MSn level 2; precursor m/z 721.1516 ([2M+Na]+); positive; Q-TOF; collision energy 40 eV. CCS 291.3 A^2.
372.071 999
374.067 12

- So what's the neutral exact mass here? 349.0806
- Best-fit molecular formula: C17H19NO3S2
